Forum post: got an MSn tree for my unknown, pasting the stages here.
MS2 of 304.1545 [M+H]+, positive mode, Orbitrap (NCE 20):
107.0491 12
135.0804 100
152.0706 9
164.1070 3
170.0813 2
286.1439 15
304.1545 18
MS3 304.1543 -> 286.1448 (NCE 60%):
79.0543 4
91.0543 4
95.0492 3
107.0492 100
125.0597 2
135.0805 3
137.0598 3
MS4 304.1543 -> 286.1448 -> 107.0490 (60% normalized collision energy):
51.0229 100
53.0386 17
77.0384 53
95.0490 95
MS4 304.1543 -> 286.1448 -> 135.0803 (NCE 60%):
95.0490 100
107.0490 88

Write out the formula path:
C17H22NO4+ -(H2O)-> C17H20NO3+ -(C10H13NO2)-> C7H7O+
C17H22NO4+ -(H2O)-> C17H20NO3+ -(C8H9NO2)-> C9H11O+
Which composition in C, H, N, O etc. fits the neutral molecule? C17H21NO4. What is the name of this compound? fenoterol. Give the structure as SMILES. CC(Cc1ccc(O)cc1)NCC(O)c1cc(O)cc(O)c1.
